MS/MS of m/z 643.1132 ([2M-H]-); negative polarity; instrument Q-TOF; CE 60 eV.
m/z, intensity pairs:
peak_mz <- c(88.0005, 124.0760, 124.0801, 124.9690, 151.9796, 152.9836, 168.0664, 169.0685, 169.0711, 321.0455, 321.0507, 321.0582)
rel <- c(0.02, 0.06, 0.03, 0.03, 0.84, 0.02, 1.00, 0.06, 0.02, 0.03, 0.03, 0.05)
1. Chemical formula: C12H13F3N2O3S
2. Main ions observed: 124.0760 C7H10NO-
3. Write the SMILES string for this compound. N(C(=O)c1ncsc1C(F)(F)F)C1CCC(C(=O)O)CC1
